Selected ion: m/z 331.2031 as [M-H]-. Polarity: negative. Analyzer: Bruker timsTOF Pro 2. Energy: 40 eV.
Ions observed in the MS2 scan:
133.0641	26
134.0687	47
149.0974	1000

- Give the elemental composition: C19H28N2O3
- MS2 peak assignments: 149.0974 C10H13O-
- Present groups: amide, benzene ring, pyrrolidine
- Connectivity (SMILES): CC(C)(C)c1ccc(OCCCC(=O)N2CCC(C(N)=O)C2)cc1
